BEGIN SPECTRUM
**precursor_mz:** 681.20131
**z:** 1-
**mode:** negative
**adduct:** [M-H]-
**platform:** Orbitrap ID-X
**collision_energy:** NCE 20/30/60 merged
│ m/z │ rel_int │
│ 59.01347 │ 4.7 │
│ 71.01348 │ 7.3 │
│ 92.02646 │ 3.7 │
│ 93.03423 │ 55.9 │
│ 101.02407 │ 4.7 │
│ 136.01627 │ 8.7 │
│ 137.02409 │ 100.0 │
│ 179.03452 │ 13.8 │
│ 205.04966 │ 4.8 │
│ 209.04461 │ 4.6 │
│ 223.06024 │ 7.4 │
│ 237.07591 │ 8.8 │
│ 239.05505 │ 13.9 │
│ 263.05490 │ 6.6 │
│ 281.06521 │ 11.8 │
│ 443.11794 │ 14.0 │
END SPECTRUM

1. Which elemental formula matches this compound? C31H38O17
2. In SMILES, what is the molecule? COc1cc(C=CC(=O)OC2C(O)C(CO)OC2(CO)OC2OC(COC(=O)c3ccc(O)cc3)C(O)C(O)C2O)cc(OC)c1OC
3. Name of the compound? Tenuifoliside A
